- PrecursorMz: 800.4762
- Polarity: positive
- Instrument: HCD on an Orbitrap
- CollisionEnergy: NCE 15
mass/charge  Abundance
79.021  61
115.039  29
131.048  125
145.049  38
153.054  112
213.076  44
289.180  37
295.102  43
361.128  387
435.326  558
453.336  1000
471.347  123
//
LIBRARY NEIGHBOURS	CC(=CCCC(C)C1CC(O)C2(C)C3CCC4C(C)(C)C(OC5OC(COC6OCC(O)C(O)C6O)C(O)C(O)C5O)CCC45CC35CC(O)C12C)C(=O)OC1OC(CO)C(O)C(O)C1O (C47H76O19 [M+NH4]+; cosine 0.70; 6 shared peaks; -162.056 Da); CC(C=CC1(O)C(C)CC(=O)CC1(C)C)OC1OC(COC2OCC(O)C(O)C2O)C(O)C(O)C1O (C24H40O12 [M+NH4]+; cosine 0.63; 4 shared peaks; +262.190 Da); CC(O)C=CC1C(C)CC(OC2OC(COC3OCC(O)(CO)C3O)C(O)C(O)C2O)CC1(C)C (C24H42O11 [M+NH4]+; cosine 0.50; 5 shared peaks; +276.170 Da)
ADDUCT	[M+NH4]+
FORMULA	C41H66O14
FRAGMENTS	471.347 C30H47O4+; 453.336 C30H45O3+; 435.326 C30H43O2+
CLASS	Lipids and lipid-like molecules > Steroids and steroid derivatives > Steroidal glycosides
SMILES	CC(=CCCC(C)C1CC(O)C2(C)C3CCC4C(C)(C)C(OC5OCC(O)C(O)C5OC5OC(CO)C(O)C(O)C5O)CCC45CC35CC(O)C12C)C(=O)O
